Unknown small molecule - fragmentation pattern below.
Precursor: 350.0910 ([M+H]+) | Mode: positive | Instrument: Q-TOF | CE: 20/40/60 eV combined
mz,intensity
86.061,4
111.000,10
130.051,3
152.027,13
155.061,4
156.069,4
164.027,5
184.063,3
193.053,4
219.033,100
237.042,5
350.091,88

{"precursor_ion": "C16H17ClN3O4+", "fragments": "219.033 C11H8ClN2O+; 193.053 C10H10ClN2+; 156.069 C10H8N2+; 155.061 C10H7N2+; 130.051 C5H8NO3+; 111.000 C6H4Cl+; 86.061 C4H8NO+", "formula": "C16H16ClN3O4", "rdbe": "10", "name": "4-[1-(3-chlorophenyl)-5-methyl-1H-pyrazole-4-carbonyl]morpholine-3-carboxylic acid", "smiles": "Cc1c(C(=O)N2CCOCC2C(=O)O)cnn1-c1cccc(Cl)c1"}
